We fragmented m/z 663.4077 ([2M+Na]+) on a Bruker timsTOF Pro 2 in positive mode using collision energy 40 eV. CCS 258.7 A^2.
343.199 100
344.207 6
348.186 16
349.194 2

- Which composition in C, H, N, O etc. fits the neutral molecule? C18H28N2O3
